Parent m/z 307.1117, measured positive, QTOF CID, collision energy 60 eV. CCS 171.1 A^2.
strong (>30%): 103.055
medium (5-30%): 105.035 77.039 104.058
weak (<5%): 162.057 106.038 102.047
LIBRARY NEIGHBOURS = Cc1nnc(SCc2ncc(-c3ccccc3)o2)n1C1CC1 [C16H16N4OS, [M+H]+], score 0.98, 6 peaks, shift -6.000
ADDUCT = [M+H]+
NEUTRAL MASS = 306.1038
CANDIDATE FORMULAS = C15H15F5O (+0.4 ppm), C12H19FN2O4S (-1.7 ppm), C15H18N2O3S (+2.0 ppm), C17H16F2O3 (-7.6 ppm), C12H22N2O3S2 (-9.0 ppm); 52 CHNOPSFCl formulas within 10 ppm
FORMULA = C15H18N2O3S
SMILES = CN(Cc1ncc(-c2ccccc2)o1)C1CCS(=O)(=O)C1
